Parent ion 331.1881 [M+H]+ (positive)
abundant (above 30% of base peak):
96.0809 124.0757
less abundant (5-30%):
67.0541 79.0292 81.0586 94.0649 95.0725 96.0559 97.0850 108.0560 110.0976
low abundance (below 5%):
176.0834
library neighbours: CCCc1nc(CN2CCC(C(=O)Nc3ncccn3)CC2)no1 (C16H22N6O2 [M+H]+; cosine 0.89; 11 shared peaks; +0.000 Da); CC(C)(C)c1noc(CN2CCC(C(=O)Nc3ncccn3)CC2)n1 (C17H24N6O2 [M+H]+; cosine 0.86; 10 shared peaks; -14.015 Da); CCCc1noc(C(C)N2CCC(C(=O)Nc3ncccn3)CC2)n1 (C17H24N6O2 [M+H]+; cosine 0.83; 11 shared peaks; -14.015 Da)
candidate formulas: C18H25F3O2 (+0.5 ppm), C16H22N6O2 (+1.2 ppm), C13H23FN6O3 (-2.3 ppm), C18H31ClOS (+7.3 ppm); 36 CHNOPSFCl formulas within 10 ppm
formula: C16H22N6O2
smiles: CC(C)c1nc(CN2CCC(C(=O)Nc3ncccn3)CC2)no1
instrument: Bruker timsTOF Pro 2
collision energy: 60 eV
ccs: 182.3
